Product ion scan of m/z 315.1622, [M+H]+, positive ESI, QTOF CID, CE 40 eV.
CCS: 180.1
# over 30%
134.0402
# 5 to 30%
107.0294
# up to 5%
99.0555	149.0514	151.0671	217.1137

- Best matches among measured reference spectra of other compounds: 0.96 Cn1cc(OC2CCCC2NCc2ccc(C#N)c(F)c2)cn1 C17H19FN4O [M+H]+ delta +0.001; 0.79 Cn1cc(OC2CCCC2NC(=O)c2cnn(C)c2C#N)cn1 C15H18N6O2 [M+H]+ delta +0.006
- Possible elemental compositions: C17H19FN4O (+2.0 ppm), C9H23FN6O3S (+4.1 ppm), C11H21F3N4O3 (-5.3 ppm), C12H19F5N4 (+6.2 ppm); 35 CHNOPSFCl formulas within 10 ppm
- What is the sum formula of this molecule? C17H19FN4O
- How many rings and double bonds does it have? 10
- List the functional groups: secondary amine; nitrile; benzene ring; pyrazole; aryl fluoride
- Report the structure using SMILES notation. Cn1cc(OC2CCCC2NCc2ccc(C#N)cc2F)cn1
